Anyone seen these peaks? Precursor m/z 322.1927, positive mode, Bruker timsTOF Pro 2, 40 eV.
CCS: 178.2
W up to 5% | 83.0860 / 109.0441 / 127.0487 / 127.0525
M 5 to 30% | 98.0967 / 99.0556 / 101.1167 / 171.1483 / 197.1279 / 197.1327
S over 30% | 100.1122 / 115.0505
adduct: [M+H]+
formula: C17H24FN3O2
name: 3-[(3-fluorophenyl)methyl]-1-[1-(2-methylpiperidin-1-yl)-1-oxopropan-2-yl]urea
smiles: CC(NC(=O)NCc1cccc(F)c1)C(=O)N1CCCCC1C
